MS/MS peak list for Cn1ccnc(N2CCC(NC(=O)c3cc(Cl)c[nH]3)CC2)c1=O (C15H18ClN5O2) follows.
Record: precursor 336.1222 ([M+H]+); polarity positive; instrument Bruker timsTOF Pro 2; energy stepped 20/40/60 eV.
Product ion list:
STRONG [> 30 %]:
138.0666 [C6H8N3O+],192.1130 [C10H14N3O+],209.1399 [C10H17N4O+],336.1226 [C15H19ClN5O2+]
MEDIUM [5–30 %]:
111.0557 [C5H7N2O+],127.9895 [C5H3ClNO+],164.0797,209.0554,235.1190 [C11H15N4O2+]
WEAK [≤ 5 %]:
83.0613 [C4H7N2+],110.0718 [C5H8N3+],175.0852 [C10H11N2O+]
Collision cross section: 251.1
